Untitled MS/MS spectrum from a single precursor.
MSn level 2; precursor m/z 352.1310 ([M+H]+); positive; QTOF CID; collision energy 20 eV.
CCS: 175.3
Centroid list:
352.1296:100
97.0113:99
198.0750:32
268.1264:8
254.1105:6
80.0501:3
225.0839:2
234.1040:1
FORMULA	C16H21N3O4S
SMILES	c1(C(C)(C)C(=O)O)ccc(NS(=O)(=O)c2c[nH]c(C(C)C)n2)cc1
